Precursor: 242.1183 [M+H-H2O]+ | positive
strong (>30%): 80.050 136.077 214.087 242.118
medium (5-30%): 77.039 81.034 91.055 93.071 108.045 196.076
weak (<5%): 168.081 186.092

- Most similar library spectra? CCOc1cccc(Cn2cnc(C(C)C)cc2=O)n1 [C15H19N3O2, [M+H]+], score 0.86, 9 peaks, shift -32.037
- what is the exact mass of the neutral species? 259.1208
- Candidate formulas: C8H17N7OS (+0.2 ppm), C10H20F3NOS (-0.7 ppm), C15H17NO3 (+2.9 ppm), C13H19F2NS (+3.7 ppm); 13 CHNOPSFCl formulas within 10 ppm
- Predicted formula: C15H17NO3
- Major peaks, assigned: 214.087 C13H12NO2+, 196.076 C13H10NO+, 136.077 C8H10NO+, 108.045 C6H6NO+, 93.071 C7H9+, 91.055 C7H7+, 80.050 C5H6N+, 77.039 C6H5+
- Hallmark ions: 91.055 = benzyl/tropylium; 77.039 = phenyl
- Predicted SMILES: CCOc1cccc(COc2ccccc2CO)n1
- Which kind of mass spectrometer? Bruker timsTOF Pro 2
- Collision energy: 20/40/60 eV combined
- CCS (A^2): 149.7
